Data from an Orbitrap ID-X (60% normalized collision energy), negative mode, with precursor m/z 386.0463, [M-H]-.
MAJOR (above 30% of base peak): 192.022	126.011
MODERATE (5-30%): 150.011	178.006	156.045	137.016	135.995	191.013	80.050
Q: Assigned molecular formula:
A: C19H15Cl2N3O2
Q: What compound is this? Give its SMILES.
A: Cc1cc(C(=CNc2ccc(Cl)cc2)C(=O)Nc2ccc(Cl)cc2)on1
Q: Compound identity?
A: CCMI
